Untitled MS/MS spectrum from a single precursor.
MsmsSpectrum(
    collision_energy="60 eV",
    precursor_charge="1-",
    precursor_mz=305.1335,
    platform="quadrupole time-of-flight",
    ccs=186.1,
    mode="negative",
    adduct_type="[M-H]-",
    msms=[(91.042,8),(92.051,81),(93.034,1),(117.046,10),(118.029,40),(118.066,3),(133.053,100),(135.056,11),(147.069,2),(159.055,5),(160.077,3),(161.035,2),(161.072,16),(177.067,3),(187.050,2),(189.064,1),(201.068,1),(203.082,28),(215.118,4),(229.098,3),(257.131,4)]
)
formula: C16H22N2O2S
smiles: CSC1CCCC(NC(=O)c2ccc(NC(C)=O)cc2)C1
